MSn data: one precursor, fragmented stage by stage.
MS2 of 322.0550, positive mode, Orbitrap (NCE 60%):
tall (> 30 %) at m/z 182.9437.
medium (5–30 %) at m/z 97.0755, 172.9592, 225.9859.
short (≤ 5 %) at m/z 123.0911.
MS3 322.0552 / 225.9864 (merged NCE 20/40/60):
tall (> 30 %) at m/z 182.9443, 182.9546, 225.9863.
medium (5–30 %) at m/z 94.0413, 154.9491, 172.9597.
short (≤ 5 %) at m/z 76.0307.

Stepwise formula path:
C14H17BrN3O+, minus C5H8N2 gives C9H9BrNO+
Ion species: [M+H]+. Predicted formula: C14H16BrN3O. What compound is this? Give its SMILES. Cc1cc(C)n(CCNC(=O)c2cccc(Br)c2)n1.
